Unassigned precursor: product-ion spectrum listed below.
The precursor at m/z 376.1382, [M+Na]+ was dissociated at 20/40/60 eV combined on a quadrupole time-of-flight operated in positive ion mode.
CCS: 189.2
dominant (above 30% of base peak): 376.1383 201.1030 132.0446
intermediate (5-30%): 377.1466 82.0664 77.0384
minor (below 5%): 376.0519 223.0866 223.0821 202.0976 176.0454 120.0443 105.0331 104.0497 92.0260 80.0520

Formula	C18H19N5O3
Smiles	c12ccccc1oc(CN1CCCC1c1nc(C(=O)NC3CC3)no1)n2
